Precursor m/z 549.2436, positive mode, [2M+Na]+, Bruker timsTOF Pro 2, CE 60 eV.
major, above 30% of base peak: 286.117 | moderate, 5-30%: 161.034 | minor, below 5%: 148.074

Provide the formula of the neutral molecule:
C13H17N3O3
Fragment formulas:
286.117 C13H17N3NaO3+
Substructures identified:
carboxylic acid; amide; piperidine
Compound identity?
3-methyl-1-(6-methylpyridazine-3-carbonyl)piperidine-3-carboxylic acid
In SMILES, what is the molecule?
Cc1ccc(C(=O)N2CCCC(C)(C(=O)O)C2)nn1
